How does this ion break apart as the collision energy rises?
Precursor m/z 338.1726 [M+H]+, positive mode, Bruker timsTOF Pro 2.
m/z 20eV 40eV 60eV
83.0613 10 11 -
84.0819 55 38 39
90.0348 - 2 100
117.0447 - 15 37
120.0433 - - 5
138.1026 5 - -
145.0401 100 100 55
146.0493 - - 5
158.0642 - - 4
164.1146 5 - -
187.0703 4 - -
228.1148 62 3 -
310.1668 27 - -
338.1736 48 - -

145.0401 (C8H5N2O+) rules the low-energy spectrum, and 90.0348 (C6H4N+) rules the high-energy one.
Fragment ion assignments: 228.1148 C13H14N3O+, 145.0401 C8H5N2O+, 117.0447 C7H5N2+, 90.0348 C6H4N+, 84.0819 C5H10N+, 83.0613 C4H7N2+
What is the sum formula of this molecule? C17H19N7O
Suggested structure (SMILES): Cc1nccn1C1CCCN(C(=O)c2ccccc2-n2cnnn2)C1
